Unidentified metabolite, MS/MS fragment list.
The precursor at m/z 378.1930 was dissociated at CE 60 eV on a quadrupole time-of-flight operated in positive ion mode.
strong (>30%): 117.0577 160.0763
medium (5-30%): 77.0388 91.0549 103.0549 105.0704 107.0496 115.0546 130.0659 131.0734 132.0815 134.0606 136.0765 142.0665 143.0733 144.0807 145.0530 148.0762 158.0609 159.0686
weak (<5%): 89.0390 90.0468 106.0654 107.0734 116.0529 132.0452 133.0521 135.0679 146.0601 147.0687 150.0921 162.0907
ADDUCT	[M+H]+
NEUTRAL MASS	377.1852
FORMULA	C21H23N5O2
SMILES	COc1cccc(N2CCN(C(=O)c3cn(-c4ccc(C)cc4)nn3)CC2)c1
